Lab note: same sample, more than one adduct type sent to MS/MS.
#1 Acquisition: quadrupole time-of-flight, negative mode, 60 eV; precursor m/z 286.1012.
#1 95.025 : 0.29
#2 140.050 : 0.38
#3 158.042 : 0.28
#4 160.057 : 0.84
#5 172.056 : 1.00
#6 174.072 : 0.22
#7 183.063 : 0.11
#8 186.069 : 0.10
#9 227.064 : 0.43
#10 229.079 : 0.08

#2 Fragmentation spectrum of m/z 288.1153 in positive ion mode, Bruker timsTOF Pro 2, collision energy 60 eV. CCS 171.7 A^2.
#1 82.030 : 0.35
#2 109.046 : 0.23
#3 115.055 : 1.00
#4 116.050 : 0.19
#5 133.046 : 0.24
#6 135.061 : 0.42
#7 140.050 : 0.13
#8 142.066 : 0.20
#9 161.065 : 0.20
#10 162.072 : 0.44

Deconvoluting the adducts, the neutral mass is 287.1085 from 286.1012 as [M-H]-; 287.1080 from 288.1153 as [M+H]+.
Molecular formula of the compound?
C15H14FN3O2
Annotate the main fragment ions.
from the [M-H]- precursor, 229.079 C13H10FN2O-, 227.064 C13H8FN2O-, 95.025 C4H3N2O-
Elucidated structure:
CNC(=O)c1cnc(C=Cc2ccc(F)c(C)c2)[nH]c1=O
